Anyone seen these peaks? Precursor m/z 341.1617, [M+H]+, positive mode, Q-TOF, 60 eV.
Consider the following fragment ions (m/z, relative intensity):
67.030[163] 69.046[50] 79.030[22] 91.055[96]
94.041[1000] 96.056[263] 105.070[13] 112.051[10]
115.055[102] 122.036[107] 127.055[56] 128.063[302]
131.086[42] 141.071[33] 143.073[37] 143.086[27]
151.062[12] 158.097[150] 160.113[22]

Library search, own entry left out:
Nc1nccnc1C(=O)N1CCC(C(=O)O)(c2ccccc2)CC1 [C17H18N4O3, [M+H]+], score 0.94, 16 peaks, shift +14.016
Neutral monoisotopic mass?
340.1535
Possible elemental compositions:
C18H20N4O3 (+2.6 ppm), C14H25FO8 (+3.2 ppm), C15H26F2O4S (+7.2 ppm); 48 CHNOPSFCl formulas within 10 ppm
Formula:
C18H20N4O3
Which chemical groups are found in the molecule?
ester; amide; methoxy; benzene ring; piperidine
In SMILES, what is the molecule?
COC(=O)C1(c2ccccc2)CCN(C(=O)c2nccnc2N)CC1
Molecule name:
methyl 1-(3-aminopyrazine-2-carbonyl)-4-phenylpiperidine-4-carboxylate
